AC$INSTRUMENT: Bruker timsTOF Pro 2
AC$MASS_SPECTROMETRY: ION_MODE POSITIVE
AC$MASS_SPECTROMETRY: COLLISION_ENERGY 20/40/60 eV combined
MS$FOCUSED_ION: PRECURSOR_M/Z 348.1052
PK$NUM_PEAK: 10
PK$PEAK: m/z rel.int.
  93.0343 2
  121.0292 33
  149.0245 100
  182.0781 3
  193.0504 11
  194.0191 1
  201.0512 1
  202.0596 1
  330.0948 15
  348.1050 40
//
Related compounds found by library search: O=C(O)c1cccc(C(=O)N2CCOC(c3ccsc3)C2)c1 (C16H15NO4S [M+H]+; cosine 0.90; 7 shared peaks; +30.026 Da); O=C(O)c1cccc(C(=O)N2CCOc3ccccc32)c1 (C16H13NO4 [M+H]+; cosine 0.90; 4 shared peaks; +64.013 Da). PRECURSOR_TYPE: [M+H]+. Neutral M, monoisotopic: 347.0969. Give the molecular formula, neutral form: C18H15F2NO4. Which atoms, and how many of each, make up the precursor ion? C18H16F2NO4+. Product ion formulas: 330.0948 C18H14F2NO3+; 193.0504 C10H9O4+; 182.0781 C10H10F2N+. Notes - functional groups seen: carboxylic acid, amide, benzene ring, morpholine, aryl fluoride. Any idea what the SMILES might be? O=C(O)c1cccc(C(=O)N2CCOC(c3ccc(F)c(F)c3)C2)c1.
